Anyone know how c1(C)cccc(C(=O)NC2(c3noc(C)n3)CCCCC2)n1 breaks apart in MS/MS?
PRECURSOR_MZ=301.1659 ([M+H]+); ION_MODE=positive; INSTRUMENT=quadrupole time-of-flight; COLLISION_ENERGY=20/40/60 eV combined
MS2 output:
strong (>30%): 92.0504 [C6H6N+] 123.0925 [C7H11N2+] 137.0715 [C7H9N2O+] 217.1346 [C13H17N2O+]
medium (5-30%): 79.0553 [C6H7+] 81.0709 [C6H9+] 106.0659 [C7H8N+] 120.0453 [C7H6NO+] 165.1034 [C9H13N2O+] 199.1235 [C13H15N2+] 301.1674 [C16H21N4O2+]
weak (<5%): 77.0396 [C6H5+] 95.0613 [C5H7N2+] 110.0613 119.0614 [C7H7N2+] 259.1563 [C14H19N4O+]
